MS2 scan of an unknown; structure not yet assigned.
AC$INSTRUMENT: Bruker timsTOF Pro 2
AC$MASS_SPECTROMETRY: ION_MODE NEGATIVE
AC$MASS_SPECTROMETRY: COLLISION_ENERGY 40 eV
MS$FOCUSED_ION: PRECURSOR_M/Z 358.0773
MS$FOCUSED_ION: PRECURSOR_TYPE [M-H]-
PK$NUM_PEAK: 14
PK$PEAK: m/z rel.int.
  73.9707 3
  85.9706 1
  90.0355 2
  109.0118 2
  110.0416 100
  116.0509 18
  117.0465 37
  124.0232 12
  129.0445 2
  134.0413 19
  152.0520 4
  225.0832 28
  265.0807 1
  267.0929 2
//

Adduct [M-H]- -> M = 358.0773 + 1.0073 = 359.0846 Da
Only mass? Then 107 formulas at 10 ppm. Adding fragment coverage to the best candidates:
C16H14FN5O2S -1.8 ppm, 100%
C11H14F5N5OS +1.8 ppm, 100%
C11H17N7O3S2 +3.2 ppm, 100%
Fragment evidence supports C16H14FN5O2S and C11H17N7O3S2 equally; accepted formula C16H14FN5O2S at -1.8 ppm with RDBE 12.
Identify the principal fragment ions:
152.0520 C8H7FNO-, loss of C8H6N4OS
134.0413 C8H5FN-, loss of C8H8N4O2S
116.0509 C8H6N-, loss of C8H7FN4O2S
110.0416 C6H5FN-, loss of C10H8N4O2S
Substructures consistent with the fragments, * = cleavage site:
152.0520 *CC(=O)Nc1cccc(F)c1
110.0416 *Nc1cccc(F)c1
Answer: C16H14FN5O2S, c1(CS(=O)CC(=O)Nc2cccc(F)c2)nnnn1-c1ccccc1
